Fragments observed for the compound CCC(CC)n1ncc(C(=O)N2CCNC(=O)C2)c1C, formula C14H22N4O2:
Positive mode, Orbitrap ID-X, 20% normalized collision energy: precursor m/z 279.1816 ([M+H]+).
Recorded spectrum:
large (>30%) at m/z 209.103 [C9H13N4O2+]; 279.182 [C14H23N4O2+].
medium (5-30%) at m/z 99.055 [C4H7N2O+]; 109.040 [C5H5N2O+]; 152.082 [C7H10N3O+]; 179.118 [C10H15N2O+]; 181.108 [C8H13N4O+].
small (<5%) at m/z 71.085 [C5H11+]; 127.050 [C5H7N2O2+]; 222.160 [C12H20N3O+]; 251.187 [C13H23N4O+].
